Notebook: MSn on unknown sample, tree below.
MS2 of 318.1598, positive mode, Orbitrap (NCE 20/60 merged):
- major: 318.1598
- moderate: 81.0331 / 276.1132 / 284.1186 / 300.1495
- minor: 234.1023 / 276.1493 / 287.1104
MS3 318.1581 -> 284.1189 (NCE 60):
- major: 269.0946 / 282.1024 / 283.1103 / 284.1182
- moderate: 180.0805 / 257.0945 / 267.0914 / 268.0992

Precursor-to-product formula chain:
C20H20N3O+ -(CH6O)-> C19H14N3+
1. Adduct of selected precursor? [M+H]+
2. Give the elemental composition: C20H19N3O
3. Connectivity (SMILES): CC1(C)CC(=O)c2c(nn(-c3ccccc3)c2-c2cccnc2)C1
